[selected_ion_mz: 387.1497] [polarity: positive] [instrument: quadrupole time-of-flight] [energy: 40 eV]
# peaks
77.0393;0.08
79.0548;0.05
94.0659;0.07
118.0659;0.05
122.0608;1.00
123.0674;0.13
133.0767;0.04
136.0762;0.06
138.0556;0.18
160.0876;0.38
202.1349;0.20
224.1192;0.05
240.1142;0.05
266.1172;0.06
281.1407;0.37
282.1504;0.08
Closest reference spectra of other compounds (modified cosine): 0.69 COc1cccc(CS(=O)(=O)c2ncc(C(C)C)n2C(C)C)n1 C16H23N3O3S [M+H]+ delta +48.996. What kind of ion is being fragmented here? [M+H]+. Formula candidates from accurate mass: C11H24ClFN8O2S (+2.3 ppm), C19H22N4O3S (+3.0 ppm), C21H20F2N2O3 (-4.6 ppm), C16H18N8O4 (-6.9 ppm); 122 CHNOPSFCl formulas within 10 ppm. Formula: C19H22N4O3S. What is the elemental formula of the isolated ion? C19H23N4O3S+. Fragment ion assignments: 202.1349 C12H16N3+; 160.0876 C9H10N3+; 122.0608 C7H8NO+; 94.0659 C6H8N+; 77.0393 C6H5+. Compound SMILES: CCCn1c(-c2cccc(C)c2)nnc1S(=O)(=O)Cc1cccc(OC)n1.
